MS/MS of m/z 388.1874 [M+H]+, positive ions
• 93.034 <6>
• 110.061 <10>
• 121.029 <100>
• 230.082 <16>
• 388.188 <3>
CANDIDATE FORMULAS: C20H31ClFNOS (+0.6 ppm), C20H25N3O5 (+1.8 ppm), C23H24F3NO (-2.3 ppm), C15H26ClN7O3 (+4.0 ppm), C12H26FN5O8 (+9.3 ppm); 81 CHNOPSFCl formulas within 10 ppm
FORMULA: C20H25N3O5
SMILES: COC(=O)N1CCC(NC(=O)c2ccc(OCc3c(C)noc3C)cc2)CC1
INSTRUMENT: Bruker timsTOF Pro 2
COLLISION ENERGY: 20/40/60 eV combined
CCS: 193.7
